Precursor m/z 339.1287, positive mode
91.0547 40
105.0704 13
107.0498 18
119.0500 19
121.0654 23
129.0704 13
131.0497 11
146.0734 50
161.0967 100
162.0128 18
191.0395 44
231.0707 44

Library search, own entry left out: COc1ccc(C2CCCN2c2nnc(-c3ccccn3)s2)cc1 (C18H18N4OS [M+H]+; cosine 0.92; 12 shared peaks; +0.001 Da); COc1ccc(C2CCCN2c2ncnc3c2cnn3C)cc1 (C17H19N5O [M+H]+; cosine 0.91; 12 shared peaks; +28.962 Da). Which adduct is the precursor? [M+H]+. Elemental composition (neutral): C18H18N4OS. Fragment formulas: 231.0707 C11H11N4S+, 191.0395 C8H7N4S+, 162.0128 C7H4N3S+, 161.0967 C11H13O+, 121.0654 C8H9O+, 119.0500 C8H7O+, 107.0498 C7H7O+, 91.0547 C7H7+. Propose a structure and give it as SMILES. COc1ccccc1C1CCCN1c1nnc(-c2ccccn2)s1. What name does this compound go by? 2-{5-[2-(2-methoxyphenyl)pyrrolidin-1-yl]-1,3,4-thiadiazol-2-yl}pyridine. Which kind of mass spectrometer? Bruker timsTOF Pro 2. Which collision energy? 40 eV. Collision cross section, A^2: 177.0.
